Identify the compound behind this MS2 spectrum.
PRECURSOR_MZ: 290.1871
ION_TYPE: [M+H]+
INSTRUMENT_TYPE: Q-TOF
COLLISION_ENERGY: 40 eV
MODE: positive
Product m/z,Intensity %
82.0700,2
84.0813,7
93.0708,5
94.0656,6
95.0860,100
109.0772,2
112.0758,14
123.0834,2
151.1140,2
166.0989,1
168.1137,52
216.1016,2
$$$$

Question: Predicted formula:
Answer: C16H23N3O2
Question: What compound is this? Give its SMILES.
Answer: Cc1noc(C2CCN(C(=O)C3CC4CCC3C4)CC2)n1
